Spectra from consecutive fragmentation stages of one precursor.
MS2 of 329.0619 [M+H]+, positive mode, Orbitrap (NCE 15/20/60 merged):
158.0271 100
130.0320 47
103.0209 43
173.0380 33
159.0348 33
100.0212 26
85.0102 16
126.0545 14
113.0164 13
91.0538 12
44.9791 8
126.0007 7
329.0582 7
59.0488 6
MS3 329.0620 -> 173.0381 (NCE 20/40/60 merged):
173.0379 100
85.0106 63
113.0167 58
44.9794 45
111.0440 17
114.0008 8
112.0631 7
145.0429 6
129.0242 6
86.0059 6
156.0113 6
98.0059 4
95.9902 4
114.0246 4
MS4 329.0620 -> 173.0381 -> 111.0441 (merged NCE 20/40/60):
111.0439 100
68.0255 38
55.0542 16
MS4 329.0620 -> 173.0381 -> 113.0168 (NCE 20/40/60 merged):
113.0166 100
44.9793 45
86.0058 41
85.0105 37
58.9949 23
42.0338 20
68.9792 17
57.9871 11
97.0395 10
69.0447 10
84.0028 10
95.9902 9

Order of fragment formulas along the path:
C13H17N2O4S2+ -(C7H8O2S)-> C6H9N2O2S+ -(H2N2S)-> C6H7O2+
C13H17N2O4S2+ -(C7H8O2S)-> C6H9N2O2S+ -(C2H4O2)-> C4H5N2S+
Q: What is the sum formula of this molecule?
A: C13H16N2O4S2
Q: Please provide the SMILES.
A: COC(=O)C1CC(=NNS(=O)(=O)c2ccc(C)cc2)CS1
